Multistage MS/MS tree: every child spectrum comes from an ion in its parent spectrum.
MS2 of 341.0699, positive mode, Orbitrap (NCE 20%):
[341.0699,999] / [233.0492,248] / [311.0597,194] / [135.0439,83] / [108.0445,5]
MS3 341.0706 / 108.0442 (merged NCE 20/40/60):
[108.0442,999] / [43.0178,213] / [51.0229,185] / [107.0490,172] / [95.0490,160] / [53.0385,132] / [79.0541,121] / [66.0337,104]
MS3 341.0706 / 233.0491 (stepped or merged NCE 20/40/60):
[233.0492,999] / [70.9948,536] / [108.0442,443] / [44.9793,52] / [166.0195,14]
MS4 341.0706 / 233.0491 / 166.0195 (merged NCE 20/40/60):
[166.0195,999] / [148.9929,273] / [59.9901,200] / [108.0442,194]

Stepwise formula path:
C16H13N4O3S+, minus C6H4O2 gives C10H9N4OS+
{"adduct": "[M+H]+", "formula": "C16H12N4O3S", "smiles": "c12nnc(-c3ccoc3C)n1nc(C1COc3ccccc3O1)s2"}
